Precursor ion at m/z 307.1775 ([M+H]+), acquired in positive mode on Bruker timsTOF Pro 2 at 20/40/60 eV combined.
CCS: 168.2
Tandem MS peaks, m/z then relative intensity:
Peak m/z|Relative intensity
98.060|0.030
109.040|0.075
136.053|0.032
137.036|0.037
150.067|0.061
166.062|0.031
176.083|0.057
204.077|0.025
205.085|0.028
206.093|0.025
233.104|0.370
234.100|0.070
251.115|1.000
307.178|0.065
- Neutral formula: C15H22N4O3
- What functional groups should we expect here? amide, lactam, methoxy, pyrimidine
- Deduced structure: C1C(CNC(=O)c2cc(OC)ncn2)CC(=O)N1C(C)(C)C
- Title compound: N-[(1-tert-butyl-5-oxopyrrolidin-3-yl)methyl]-6-methoxypyrimidine-4-carboxamide
